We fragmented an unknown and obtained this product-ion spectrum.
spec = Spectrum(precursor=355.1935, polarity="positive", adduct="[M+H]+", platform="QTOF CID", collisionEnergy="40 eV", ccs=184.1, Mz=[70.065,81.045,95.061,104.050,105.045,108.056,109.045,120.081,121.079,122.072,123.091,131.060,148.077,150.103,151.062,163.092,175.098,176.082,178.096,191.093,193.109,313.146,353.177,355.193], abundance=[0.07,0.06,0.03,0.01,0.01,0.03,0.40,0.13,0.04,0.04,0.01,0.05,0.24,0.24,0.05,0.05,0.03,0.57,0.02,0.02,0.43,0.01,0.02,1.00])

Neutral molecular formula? C20H23FN4O
Assigned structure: O=C(NC1CCC(c2ccc(F)cc2)C1)c1ccc(N2CCCC2)nn1
